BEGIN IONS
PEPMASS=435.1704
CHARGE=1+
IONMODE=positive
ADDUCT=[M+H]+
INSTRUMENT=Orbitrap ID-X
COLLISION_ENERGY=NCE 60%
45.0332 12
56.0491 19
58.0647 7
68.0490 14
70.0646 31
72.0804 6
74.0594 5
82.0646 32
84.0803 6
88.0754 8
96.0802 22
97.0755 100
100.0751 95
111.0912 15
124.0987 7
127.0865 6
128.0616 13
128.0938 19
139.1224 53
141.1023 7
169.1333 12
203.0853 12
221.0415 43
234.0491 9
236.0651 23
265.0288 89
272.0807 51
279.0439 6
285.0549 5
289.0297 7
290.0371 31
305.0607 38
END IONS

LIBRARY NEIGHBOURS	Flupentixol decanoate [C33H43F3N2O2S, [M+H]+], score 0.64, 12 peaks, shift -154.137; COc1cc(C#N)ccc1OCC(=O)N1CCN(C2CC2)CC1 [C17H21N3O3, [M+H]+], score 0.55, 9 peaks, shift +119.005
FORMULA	C23H25F3N2OS
FRAGMENTS	305.0607 C17H12F3S+, 272.0807 C17H11F3+, 265.0288 C14H8F3S+, 221.0415 C15H9S+, 139.1224 C8H15N2+, 100.0751 C5H10NO+, 97.0755 C5H9N2+, 82.0646 C5H8N+
CLASS	Benzothiopyrans / 1-benzothiopyrans
SMILES	C1CN(CCO)CCN1CCC=C1c2ccccc2Sc2ccc(C(F)(F)F)cc21
NAME	Flupenthixol
